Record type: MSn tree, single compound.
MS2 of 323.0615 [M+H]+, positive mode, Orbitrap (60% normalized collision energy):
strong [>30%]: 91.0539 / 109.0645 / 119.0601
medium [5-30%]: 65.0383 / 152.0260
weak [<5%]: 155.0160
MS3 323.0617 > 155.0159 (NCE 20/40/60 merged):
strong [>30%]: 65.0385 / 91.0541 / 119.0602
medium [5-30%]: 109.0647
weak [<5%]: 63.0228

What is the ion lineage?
C15H16ClN2O2S+ -(C8H9ClN2)-> C7H7O2S+
formula	C15H15ClN2O2S
smiles	CN=C(NS(=O)(=O)c1ccc(C)cc1)c1ccc(Cl)cc1
